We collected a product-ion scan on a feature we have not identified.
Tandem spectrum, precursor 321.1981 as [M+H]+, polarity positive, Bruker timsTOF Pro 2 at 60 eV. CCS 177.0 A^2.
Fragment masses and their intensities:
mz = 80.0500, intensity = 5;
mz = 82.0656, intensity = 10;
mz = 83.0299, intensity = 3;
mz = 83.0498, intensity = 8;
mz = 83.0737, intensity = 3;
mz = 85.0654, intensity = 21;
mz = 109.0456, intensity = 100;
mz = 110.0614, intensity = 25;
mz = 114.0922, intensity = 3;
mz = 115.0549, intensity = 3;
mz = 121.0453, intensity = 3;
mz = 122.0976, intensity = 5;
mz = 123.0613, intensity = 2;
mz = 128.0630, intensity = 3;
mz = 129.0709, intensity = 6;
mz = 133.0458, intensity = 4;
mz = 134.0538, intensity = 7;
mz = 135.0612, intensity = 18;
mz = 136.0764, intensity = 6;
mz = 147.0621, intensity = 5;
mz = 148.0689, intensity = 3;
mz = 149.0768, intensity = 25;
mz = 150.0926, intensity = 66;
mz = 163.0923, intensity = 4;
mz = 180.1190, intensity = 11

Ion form [M+H]+; neutral M computed as 321.1981 - 1.0073 = 320.1908.
19 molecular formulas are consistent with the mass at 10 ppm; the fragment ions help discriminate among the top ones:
C18H25FN2O2 +2.6 ppm, 100%
C21H24N2O +6.1 ppm, 47%
C11H22F2N8O +7.4 ppm, 82%
Result: C18H25FN2O2 explains the most MS/MS signal at +2.6 ppm, RDBE 7.
The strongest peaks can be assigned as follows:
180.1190 C11H15FN+, loss of C7H11NO2
149.0768 C10H10F+, loss of C8H16N2O2
135.0612 C9H8F+, loss of C9H18N2O2
109.0456 C7H6F+, loss of C11H20N2O2; fluorobenzyl
85.0654 C5H9O+, loss of C13H17FN2O
83.0498 C5H7O+, loss of C13H19FN2O
82.0656 C5H8N+, loss of C13H18FNO2
Matched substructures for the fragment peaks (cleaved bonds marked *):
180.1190 *N1CCC(Cc2ccc(F)cc2)C1
109.0456 *Cc1ccc(F)cc1
The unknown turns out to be 4-{3-[(4-fluorophenyl)methyl]pyrrolidine-1-carbonyl}-4-methoxypiperidine; its formula is C18H25FN2O2 and its SMILES is COC1(C(=O)N2CCC(Cc3ccc(F)cc3)C2)CCNCC1.
